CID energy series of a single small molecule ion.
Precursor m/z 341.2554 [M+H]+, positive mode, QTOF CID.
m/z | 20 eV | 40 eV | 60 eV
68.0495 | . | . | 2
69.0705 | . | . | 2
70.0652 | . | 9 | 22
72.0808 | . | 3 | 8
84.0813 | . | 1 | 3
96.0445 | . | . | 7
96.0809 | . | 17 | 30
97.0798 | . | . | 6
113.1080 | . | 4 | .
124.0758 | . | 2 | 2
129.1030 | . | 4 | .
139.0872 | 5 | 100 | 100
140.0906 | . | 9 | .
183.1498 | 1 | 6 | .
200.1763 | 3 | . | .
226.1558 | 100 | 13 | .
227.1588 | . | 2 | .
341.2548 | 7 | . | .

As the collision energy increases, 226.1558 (C11H20N3O2+) gives way to 139.0872 (C7H11N2O+) as the dominant ion.
FRAGMENTS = 226.1558 C11H20N3O2+; 139.0872 C7H11N2O+; 96.0809 C6H10N+; 70.0652 C4H8N+
FORMULA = C17H32N4O3
SMILES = O=C(CN1CCC(NC(=O)NC2CCOC(C)C2)CC1)NCCC
NAME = 2-(4-{[(2-methyloxan-4-yl)carbamoyl]amino}piperidin-1-yl)-N-propylacetamide
